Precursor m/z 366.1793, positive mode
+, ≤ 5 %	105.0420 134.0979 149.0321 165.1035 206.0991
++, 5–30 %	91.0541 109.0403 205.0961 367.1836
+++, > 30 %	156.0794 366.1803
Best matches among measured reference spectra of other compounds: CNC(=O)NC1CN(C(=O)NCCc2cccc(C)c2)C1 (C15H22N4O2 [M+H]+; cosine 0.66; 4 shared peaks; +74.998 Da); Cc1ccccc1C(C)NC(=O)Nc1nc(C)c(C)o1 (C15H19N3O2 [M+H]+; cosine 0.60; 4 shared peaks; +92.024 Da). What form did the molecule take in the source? [M+Na]+. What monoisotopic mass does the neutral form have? 343.1896. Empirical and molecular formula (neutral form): C19H25N3O3. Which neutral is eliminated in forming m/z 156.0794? C10H14N2O3. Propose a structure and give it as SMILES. Cc1nn(C(C)(C)C)cc1C(=O)N(Cc1ccccc1)C(C)C(=O)O. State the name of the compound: 2-[N-benzyl-1-(1-tert-butyl-3-methyl-1H-pyrazol-4-yl)formamido]propanoic acid. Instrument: Bruker timsTOF Pro 2. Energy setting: stepped 20/40/60 eV. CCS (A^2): 197.5.
